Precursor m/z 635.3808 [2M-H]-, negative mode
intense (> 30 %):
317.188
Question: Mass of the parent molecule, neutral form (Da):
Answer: 318.1943
Question: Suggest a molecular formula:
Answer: C18H26N2O3
Question: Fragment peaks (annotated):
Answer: 317.188 C18H25N2O3-
Question: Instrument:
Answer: Bruker timsTOF Pro 2
Question: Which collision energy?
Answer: 20 eV
Question: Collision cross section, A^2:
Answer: 249.9
